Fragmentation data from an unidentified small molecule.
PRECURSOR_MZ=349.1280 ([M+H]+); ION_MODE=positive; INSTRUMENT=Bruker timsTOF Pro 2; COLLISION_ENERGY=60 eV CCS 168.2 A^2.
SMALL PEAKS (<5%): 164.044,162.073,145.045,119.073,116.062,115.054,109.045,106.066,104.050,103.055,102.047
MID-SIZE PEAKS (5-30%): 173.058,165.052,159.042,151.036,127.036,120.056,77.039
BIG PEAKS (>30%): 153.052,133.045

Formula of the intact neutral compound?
C17H15F3N4O
Structural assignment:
O=C(Cn1nnc2ccccc21)NCCc1ccc(C(F)(F)F)cc1
